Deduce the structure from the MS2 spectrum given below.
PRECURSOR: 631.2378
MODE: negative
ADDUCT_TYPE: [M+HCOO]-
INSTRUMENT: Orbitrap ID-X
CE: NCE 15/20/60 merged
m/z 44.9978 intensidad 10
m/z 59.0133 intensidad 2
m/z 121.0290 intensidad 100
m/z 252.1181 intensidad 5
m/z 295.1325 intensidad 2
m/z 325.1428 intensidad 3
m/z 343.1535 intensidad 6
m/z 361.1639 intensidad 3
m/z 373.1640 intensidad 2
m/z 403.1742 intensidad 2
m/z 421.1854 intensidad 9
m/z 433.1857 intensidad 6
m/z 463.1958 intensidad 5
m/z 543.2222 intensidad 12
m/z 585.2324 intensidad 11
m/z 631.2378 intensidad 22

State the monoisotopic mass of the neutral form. 586.2414. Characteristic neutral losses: CH2O2 (formic acid from the adduct) to 585.2324. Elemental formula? C31H38O11. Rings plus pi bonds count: 13. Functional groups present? ester, ketone, alcohol, benzene ring. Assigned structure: CC(=O)OC1C(=O)C2(C)C(O)CC3OCC3(OC(C)=O)C2C(OC(=O)c2ccccc2)C2(O)CC(O)C(C)=C1C2(C)C. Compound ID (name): Baccatin III.
